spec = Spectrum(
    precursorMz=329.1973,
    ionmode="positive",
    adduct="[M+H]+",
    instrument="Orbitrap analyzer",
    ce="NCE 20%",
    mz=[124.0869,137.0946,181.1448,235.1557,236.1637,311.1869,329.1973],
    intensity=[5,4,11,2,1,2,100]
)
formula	C18H24N4O2
fragments	181.1448 C9H17N4+, 137.0946 C7H11N3+, 124.0869 C6H10N3+
smiles	CCn1ccnc1N1CCN(C(=O)C(C)Oc2ccccc2)CC1
